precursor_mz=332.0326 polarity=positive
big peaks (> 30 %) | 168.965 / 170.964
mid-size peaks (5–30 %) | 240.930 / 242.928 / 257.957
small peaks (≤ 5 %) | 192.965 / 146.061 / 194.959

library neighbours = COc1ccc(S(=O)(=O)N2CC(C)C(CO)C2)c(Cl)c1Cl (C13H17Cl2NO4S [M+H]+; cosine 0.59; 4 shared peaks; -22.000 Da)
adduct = [M+H]+
formula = C13H18BrNO2S
fragments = 257.957 C9H9BrNOS+, 168.965 C7H6Br+
smiles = CC(C)CNC(=O)CS(=O)Cc1ccc(Br)cc1
instrument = Bruker timsTOF Pro 2
collision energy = 20 eV
ccs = 164.6
